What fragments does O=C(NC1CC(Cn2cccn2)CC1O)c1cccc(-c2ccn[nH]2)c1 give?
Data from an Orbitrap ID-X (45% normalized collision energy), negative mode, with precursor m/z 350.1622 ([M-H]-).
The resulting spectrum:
mz,intensity,formula
67.0298,100,C3H3N2-
143.0613,52,C9H7N2-
186.0671,43,C10H8N3O-
41.9982,33,CNO-
171.0564,10,C10H7N2O-
282.1242,6,C16H16N3O2-
83.0500,5,C5H7O-
264.1147,5,C16H14N3O-
198.0665,4,C11H8N3O-
280.1076,4,
163.0873,4,C9H11N2O-
348.1453,3,
